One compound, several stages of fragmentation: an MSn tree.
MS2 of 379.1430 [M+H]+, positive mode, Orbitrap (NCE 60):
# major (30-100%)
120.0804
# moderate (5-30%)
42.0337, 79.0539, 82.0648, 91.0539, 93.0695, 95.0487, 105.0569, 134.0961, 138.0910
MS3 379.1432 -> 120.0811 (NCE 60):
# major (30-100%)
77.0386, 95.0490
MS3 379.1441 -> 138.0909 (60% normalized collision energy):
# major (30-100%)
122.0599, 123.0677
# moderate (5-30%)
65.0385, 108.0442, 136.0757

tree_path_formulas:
C17H23N4O4S+ -(C9H13N3O4S)-> C8H10N+
{"formula": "C17H22N4O4S", "smiles": "CN(C)c1cccc(S(=O)(=O)N2CCCC(n3cc(C(=O)O)cn3)C2)c1"}
